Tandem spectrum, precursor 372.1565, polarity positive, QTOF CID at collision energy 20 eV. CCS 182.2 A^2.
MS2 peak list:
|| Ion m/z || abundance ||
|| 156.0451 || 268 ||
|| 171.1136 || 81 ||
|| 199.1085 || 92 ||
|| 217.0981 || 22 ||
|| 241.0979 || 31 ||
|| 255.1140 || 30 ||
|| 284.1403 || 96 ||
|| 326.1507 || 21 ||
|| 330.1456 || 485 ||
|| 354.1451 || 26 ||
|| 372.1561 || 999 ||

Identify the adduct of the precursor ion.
[M+H]+
Neutral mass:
371.1481
Write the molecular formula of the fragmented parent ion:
C19H22N3O5+
Note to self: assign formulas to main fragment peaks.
330.1456 C17H20N3O4+; 284.1403 C16H18N3O2+; 156.0451 C10H6NO+
Chemical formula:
C19H21N3O5
Calculate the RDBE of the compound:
11
SMILES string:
CC(=O)N(CC(=O)O)CC1CN(C(=O)c2ccc3ncccc3c2)CCO1
